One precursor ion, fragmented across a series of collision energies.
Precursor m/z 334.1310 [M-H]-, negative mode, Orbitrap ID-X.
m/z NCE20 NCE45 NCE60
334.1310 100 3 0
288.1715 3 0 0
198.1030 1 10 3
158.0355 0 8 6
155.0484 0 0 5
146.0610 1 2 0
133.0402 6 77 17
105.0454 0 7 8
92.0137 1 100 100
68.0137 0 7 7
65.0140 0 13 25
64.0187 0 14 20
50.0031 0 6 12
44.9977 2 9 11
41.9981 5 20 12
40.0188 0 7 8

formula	C18H17N5O2
smiles	CC(C)n1ncc2ccc(NC(=O)c3cc(-c4ccco4)[nH]n3)cc21
name	5-(furan-2-yl)-N-[1-(propan-2-yl)-1H-indazol-6-yl]-1H-pyrazole-3-carboxamide
